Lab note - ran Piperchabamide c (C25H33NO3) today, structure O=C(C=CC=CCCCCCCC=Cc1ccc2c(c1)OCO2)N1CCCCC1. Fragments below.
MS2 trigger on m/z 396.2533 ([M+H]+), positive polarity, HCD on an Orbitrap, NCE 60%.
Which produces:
big peaks, >30%: 135.0438 [C8H7O2+] / 131.0489 [C9H7O+] / 103.0539 [C8H7+] / 69.0696 [C5H9+]. mid-size peaks, 5-30%: 86.0961 [C5H12N+] / 53.0384 [C4H5+] / 81.0332 [C5H5O+] / 98.0962 [C6H12N+].
